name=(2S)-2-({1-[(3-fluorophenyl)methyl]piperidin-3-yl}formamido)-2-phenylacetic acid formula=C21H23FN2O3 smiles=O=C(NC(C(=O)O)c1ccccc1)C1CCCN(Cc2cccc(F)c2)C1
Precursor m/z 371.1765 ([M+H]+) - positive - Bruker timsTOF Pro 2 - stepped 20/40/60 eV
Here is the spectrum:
masses = [83.030,109.046,152.088,192.119,220.114,371.179]
heights = [3,53,4,26,21,100]
annotation = ["","C7H6F+","C9H11FN+","C12H15FN+","C13H15FNO+","C21H24FN2O3+"]
